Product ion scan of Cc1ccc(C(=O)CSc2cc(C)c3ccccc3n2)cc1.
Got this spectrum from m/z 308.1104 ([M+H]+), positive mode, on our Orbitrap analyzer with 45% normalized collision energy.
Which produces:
[105.0694, 31]
[119.0486, 100]
[160.0761, 4]
[175.0447, 24]
[176.0526, 5]
[188.0524, 25]
[189.0605, 8]
[290.0995, 8]
[308.1100, 11]
